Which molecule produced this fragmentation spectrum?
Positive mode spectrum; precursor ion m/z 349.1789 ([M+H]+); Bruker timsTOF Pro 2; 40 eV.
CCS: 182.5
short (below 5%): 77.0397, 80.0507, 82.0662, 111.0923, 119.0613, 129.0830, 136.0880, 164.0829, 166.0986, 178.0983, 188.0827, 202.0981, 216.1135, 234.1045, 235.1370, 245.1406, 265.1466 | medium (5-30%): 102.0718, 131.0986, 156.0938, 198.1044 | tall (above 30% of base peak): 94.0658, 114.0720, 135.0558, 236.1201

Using [M+H]+, the arithmetic 349.1789 - 1.0073 gives 348.1716 Da for M.
Only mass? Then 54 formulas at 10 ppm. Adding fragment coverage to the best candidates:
C13H22F2N6O3 -1.5 ppm, 80%
C16H21FN6O2 +1.8 ppm, 84%
C14H26FN4O3P -3.0 ppm, 81%
Selected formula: C16H21FN6O2 (error +1.8 ppm, RDBE 9).
Explained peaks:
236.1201 C12H15FN3O+, loss of C4H7N3O
198.1044 C9H13FN3O+, loss of C7H9N3O
156.0938 C7H11FN3+, loss of C9H11N3O2
135.0558 C7H7N2O+, loss of C9H15FN4O
131.0986 C6H12FN2+, loss of C10H10N4O2
114.0720 C6H9FN+, loss of C10H13N5O2
102.0718 C5H9FN+, loss of C11H13N5O2
Interpreted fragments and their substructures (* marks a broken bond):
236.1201 *CC(F)CC(*)CNC(=O)c1n[nH]c2c1CCC2
198.1044 *CC1CC(F)CN1Cc1noc(C)n1
135.0558 *C(=O)c1n[nH]c2c1CCC2
131.0986 *CN1CC(F)CC1CN*
It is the C16H21FN6O2 compound drawn as Cc1nc(CN2CC(F)CC2CNC(=O)c2n[nH]c3c2CCC3)no1.
